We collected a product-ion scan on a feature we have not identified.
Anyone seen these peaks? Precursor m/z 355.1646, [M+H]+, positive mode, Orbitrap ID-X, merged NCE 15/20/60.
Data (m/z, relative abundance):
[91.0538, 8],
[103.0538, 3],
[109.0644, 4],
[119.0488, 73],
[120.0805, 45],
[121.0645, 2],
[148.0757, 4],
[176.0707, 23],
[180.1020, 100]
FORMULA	C20H22N2O4
SMILES	c1cc(C)ccc1C(=O)NCC(=O)NC(Cc1ccccc1)C(=O)OC
